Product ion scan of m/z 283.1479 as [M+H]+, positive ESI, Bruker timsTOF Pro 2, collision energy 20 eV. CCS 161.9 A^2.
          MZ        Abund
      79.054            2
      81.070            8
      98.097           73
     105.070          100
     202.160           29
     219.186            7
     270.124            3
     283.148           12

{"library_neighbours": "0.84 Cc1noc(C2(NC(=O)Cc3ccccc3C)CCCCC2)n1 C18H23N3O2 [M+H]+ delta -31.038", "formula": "C14H22N2O2S", "precursor_ion": "C14H23N2O2S+", "smiles": "Cc1ccccc1CS(=O)(=O)NC1(CN)CCCC1"}
